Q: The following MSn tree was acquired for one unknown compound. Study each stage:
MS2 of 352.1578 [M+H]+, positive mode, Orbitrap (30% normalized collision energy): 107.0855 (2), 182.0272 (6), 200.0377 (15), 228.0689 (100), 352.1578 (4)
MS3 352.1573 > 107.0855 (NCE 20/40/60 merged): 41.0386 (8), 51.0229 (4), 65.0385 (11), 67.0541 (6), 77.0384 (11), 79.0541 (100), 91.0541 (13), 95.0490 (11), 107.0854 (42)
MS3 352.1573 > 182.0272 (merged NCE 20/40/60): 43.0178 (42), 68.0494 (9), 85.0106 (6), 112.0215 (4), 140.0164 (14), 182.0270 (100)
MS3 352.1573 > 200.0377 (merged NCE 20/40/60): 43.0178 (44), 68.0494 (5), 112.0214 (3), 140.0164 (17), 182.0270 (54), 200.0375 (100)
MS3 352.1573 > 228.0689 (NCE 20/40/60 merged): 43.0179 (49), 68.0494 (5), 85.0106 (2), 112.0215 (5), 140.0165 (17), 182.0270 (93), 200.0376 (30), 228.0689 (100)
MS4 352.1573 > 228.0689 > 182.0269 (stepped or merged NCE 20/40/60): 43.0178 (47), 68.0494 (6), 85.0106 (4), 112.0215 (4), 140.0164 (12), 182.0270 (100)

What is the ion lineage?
C18H26NO4S+ -(C10H15NO4S)-> C8H11+
C18H26NO4S+ -(C10H18O2)-> C8H8NO2S+
C18H26NO4S+ -(C10H16O)-> C8H10NO3S+
C18H26NO4S+ -(C8H12O)-> C10H14NO3S+ -(C2H6O)-> C8H8NO2S+
FORMULA: C18H25NO4S
SMILES: CCOC(=O)c1c(NC(=O)CCC2CCCC2)sc(C(C)=O)c1C
